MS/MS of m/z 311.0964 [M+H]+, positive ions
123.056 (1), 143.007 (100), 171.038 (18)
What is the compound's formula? C15H16ClFN2O2. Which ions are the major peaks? 171.038 C9H9ClF+. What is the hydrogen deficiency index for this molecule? 8. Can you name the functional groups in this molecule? amide; benzene ring; aryl fluoride; aryl chloride. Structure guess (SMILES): Cc1noc(C)c1NC(=O)C(C)(C)c1cccc(Cl)c1F. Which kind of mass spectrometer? Bruker timsTOF Pro 2. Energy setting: 40 eV. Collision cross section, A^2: 169.3.
